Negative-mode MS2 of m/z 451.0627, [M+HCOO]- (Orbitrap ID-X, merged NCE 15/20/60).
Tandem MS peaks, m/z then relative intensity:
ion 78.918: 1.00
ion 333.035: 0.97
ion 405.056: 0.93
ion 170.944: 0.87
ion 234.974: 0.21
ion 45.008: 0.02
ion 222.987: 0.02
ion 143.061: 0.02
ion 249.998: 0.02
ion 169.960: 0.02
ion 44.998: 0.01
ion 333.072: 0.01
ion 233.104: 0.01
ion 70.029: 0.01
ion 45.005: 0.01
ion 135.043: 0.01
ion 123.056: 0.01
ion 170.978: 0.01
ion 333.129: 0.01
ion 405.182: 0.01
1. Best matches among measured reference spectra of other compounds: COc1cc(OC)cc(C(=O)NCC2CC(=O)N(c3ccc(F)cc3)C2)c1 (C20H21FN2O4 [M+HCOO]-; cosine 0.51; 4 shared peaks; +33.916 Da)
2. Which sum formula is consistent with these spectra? C17H19BrN4O3
3. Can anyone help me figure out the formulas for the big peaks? 405.056 C17H18BrN4O3-; 333.035 C14H14BrN4O-; 78.918 Br-
4. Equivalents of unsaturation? 10
5. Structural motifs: amide, benzene ring, pyrazole, aryl bromide
6. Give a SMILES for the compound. CC(Oc1ccc(Br)cc1)C(=O)Nc1cnn(CC(=O)NC2CC2)c1
